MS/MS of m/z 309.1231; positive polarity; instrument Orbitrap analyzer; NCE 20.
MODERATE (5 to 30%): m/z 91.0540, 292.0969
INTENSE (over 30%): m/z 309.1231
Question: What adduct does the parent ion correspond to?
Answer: [M+H]+
Question: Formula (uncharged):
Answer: C18H16N2O3
Question: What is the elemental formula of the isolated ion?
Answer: C18H17N2O3+
Question: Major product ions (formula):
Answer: 292.0969 C18H14NO3+, 91.0540 C7H7+
Question: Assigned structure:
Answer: COc1cccc2cc(C(N)=O)c(=NCc3ccccc3)oc12
